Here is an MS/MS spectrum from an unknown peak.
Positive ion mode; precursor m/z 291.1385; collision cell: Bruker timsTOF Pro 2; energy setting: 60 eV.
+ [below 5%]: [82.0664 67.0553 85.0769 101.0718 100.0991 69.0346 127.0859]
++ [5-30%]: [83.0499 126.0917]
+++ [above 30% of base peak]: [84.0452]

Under [M+H]+, neutral M equals 291.1385 - 1.0073 = 290.1312 Da.
Tolerance 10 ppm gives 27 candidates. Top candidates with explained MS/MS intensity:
C10H16F2N6O2 +3.3 ppm, 100%
C12H22N2O4S +4.1 ppm, 100%
C9H18N6O5 -9.1 ppm, 100%
No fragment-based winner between C12H22N2O4S and C9H18N6O5; C12H22N2O4S is assigned (+4.1 ppm, RDBE 3).
Reading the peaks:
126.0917 C7H12NO+, loss of C5H11NO3S
84.0452 C4H6NO+, loss of C8H17NO3S
83.0499 C5H7O+, loss of C7H16N2O3S
82.0664 C5H8N+, loss of C7H15NO4S
67.0553 C5H7+, loss of C7H16N2O4S
Everything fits CC(C)N1CC(NS(=O)(=O)CC2CCOC2)CC1=O, a C12H22N2O4S molecule.
